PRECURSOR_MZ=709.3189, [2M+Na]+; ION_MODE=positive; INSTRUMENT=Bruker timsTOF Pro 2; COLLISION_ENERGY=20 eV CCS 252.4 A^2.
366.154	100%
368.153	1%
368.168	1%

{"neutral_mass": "343.1644", "formula": "C17H21N5O3"}
